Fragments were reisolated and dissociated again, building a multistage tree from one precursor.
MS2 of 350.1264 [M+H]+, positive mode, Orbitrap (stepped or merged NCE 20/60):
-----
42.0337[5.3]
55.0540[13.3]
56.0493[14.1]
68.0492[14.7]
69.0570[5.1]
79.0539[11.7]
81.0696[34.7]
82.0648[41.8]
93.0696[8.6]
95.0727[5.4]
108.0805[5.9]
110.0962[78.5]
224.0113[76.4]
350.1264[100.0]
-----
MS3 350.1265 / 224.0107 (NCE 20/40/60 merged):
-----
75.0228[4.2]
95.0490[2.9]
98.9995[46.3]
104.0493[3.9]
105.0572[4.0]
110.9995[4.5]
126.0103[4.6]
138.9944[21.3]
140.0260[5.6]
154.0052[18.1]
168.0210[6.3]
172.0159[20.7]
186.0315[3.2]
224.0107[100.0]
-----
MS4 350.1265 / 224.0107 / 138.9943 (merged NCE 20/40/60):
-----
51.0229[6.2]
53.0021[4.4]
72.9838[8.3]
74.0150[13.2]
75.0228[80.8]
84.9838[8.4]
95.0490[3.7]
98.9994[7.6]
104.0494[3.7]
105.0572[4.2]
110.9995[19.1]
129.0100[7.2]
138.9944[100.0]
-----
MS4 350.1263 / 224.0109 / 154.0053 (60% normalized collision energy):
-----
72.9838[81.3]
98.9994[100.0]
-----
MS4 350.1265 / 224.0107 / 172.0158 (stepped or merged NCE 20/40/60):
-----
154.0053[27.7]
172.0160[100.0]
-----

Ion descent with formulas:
C17H21ClN3O3+, minus C7H14N2 gives C10H7ClNO3+, minus C3H3NO2 gives C7H4ClO+
C17H21ClN3O3+, minus C7H14N2 gives C10H7ClNO3+, minus C3H2O2 gives C7H5ClNO+
Chemical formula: C17H20ClN3O3. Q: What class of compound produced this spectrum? Benzoxazinones. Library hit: Azasetron. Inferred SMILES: CN1C(=O)COc2c(C(=O)NC3CN4CCC3CC4)cc(Cl)cc21.
